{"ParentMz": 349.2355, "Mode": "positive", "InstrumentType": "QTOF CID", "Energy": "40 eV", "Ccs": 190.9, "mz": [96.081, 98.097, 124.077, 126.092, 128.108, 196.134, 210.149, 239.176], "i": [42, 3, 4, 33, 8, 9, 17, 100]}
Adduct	[M+H]+
Formula	C17H28N6O2
Smiles	CC1CN(C(=O)C2CCN(Cc3nnnn3C3CC3)CC2)CC(C)O1
